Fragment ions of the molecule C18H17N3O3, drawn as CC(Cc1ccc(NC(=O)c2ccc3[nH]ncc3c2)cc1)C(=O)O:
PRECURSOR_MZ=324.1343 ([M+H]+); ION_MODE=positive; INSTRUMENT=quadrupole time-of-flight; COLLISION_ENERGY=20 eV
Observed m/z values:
119.059: 0.02 C7H7N2+
134.095: 0.03 C9H12N+
144.057: 0.03
145.039: 0.23 C8H5N2O+
250.097: 1.00 C15H12N3O+
278.127: 0.21 C17H16N3O+
306.123: 0.16 C18H16N3O2+
324.133: 0.29 C18H18N3O3+
CCS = 176.8
